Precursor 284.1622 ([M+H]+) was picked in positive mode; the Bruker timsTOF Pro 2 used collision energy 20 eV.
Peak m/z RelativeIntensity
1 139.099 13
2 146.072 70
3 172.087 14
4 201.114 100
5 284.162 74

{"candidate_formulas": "C12H26ClNO4 (-0.4 ppm), C14H17N7 (+1.3 ppm), C13H21F4NO (-3.5 ppm), C13H22ClN5 (-5.1 ppm), C10H25N3O4S (-5.8 ppm); 18 CHNOPSFCl formulas within 10 ppm", "formula": "C14H17N7", "fragments": "201.114 C11H13N4+, 172.087 C10H10N3+, 146.072 C8H8N3+", "rdbe": "10", "smiles": "Cc1nc(CN2CCN(c3ccc(C#N)cn3)CC2)n[nH]1"}
